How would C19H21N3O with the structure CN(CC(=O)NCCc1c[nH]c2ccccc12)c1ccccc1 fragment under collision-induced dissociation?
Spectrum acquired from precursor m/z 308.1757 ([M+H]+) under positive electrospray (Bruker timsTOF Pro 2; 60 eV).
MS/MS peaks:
ms2 = [(77.0388, 30, "C6H5+"), (91.0546, 9, "C7H7+"), (103.0545, 11, "C8H7+"), (104.0497, 16, "C7H6N+"), (105.0575, 24, "C7H7N+"), (118.0654, 12, "C8H8N+"), (120.0812, 100, "C8H10N+"), (144.0811, 8, "C10H10N+")]
CCS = 171.7
